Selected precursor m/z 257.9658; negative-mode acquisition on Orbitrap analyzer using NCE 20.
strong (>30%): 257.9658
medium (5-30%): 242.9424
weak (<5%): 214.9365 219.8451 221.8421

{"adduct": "[M-H]-", "candidate_formulas": "C6H3FN5O2PS (+0.6 ppm), C9F3NO5 (+0.8 ppm), C6H5Cl2F2N3O2 (+1.5 ppm), C5H5ClF2N3O3P (+2.2 ppm), C9H7Cl2N3S (-2.7 ppm); 13 CHNOPSFCl formulas within 5 ppm", "formula": "C9H7Cl2N3S", "rdbe": "7", "smiles": "CSc1n[nH]c(-c2ccc(Cl)cc2Cl)n1"}
